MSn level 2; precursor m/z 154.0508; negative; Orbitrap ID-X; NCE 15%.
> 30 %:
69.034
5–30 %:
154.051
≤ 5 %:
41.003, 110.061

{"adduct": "[M-H]-", "candidate_formulas": "C5H11F2NS (+0.3 ppm), C7H9NO3 (-1.1 ppm)", "formula": "C7H9NO3", "fragments": "110.061 C6H8NO-; 41.003 C2HO-", "neutral_losses": "CO2 (carbon dioxide) to 110.061", "smiles": "Cc1noc(C)c1CC(=O)O"}
